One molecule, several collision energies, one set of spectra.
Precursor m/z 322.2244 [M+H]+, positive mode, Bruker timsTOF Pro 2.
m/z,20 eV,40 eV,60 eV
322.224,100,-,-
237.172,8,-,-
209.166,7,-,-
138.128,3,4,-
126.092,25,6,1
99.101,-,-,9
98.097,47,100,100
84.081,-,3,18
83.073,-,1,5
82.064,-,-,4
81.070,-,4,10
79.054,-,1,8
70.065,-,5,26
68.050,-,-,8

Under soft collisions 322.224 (C16H28N5O2+) leads; under hard collisions 98.097 (C6H12N+) leads.
- Annotate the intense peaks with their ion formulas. 126.092 C7H12NO+; 98.097 C6H12N+; 84.081 C5H10N+; 81.070 C6H9+; 70.065 C4H8N+
- Which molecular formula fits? C16H27N5O2
- Top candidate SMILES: CCN(CC(=O)NC1CCCCC1n1cc(CO)nn1)C1CC1
